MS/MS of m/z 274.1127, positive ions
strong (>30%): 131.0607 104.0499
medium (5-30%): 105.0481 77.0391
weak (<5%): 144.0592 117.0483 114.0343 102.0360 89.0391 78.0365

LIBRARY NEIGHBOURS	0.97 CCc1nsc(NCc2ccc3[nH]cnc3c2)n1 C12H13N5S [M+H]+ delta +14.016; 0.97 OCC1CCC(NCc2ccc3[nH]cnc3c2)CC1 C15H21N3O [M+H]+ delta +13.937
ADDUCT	[M+H]+
FORMULA	C13H15N5S
FRAGMENTS	131.0607 C8H7N2+, 77.0391 C6H5+
GROUPS	benzene ring, imidazole
SMILES	CC(C)c1nsc(NCc2ccc3[nH]cnc3c2)n1
INSTRUMENT	Bruker timsTOF Pro 2
COLLISION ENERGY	60 eV
CCS	163.0
